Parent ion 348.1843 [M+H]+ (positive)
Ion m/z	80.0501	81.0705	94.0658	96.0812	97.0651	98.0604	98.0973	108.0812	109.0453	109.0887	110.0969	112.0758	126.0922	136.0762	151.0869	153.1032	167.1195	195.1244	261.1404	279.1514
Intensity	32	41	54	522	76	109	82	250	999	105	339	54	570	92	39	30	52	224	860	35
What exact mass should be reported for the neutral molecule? 347.1758. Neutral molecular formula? C17H22FN5O2. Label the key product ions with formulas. 261.1404 C15H18FN2O+, 126.0922 C7H12NO+, 110.0969 C7H12N+, 109.0453 C7H6F+, 96.0812 C6H10N+. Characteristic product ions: 109.0453 = fluorobenzyl. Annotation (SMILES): O=C(CN1CCCC(O)(Cn2ccnn2)C1)NCc1ccc(F)cc1. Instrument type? Bruker timsTOF Pro 2. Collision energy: 40 eV. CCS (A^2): 184.2.
